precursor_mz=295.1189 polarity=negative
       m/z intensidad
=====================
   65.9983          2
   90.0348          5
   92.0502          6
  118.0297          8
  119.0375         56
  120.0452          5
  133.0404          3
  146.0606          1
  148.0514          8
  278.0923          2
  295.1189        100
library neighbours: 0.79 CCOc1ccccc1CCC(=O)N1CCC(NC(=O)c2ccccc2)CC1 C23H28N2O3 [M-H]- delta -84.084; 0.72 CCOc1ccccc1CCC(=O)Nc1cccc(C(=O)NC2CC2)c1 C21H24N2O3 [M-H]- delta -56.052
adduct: [M-H]-
candidate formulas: C11H16F4N4O (+0.5 ppm), C11H17ClN8 (-1.0 ppm), C16H16N4O2 (-3.9 ppm); 16 CHNOPSFCl formulas within 5 ppm
formula: C16H16N4O2
fragments: 148.0514 C7H6N3O-; 119.0375 C7H5NO-; 118.0297 C7H4NO-
smiles: Cc1cc(N=Nc2ccc3c(c2)CCC(=O)N3)c(N)cc1O
instrument: Orbitrap ID-X, MSn scans merged into one pseudo-MS2
collision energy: stepped or merged NCE 20/40/45/60
